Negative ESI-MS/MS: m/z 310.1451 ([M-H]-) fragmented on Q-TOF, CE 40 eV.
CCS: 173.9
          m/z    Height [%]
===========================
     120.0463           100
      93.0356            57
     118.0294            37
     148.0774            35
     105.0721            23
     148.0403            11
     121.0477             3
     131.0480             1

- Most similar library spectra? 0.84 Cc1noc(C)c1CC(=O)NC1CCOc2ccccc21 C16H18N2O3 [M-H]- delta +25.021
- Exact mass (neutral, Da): 311.1521
- Neutral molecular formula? C19H21NO3
- Deduce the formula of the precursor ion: C19H20NO3-
- Main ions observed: 120.0463 C7H6NO-; 118.0294 C7H4NO-; 93.0356 C6H5O-
- Functional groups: amide; alcohol; benzene ring
- Putative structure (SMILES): Cc1ccccc1CC(=O)NC1c2ccccc2OCC1CO
